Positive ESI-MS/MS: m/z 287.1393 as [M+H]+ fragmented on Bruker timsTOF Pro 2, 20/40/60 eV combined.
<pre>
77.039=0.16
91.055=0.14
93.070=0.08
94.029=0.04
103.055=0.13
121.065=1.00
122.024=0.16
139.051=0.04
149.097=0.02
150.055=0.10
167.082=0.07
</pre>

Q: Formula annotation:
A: C16H18N2O3
Q: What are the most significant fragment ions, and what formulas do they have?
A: 167.082 C8H11N2O2+, 150.055 C8H8NO2+, 122.024 C6H4NO2+, 121.065 C8H9O+, 103.055 C8H7+, 93.070 C7H9+, 91.055 C7H7+, 77.039 C6H5+
Q: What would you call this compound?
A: 2-ethoxy-N-(4,5,6,7-tetrahydro-1-benzofuran-4-yl)pyridine-3-carboxamide
Q: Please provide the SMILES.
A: c1coc2c1C(NC(=O)c1cccnc1OCC)CCC2
